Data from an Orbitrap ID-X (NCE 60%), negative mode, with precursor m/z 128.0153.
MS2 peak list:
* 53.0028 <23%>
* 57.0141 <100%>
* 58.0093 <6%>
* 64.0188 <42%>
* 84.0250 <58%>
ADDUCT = [M-H]-
FORMULA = C5H4FNO2
SMILES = O=C(O)c1cc(F)c[nH]1
NAME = 4-fluoro-1H-pyrrole-2-carboxylic acid
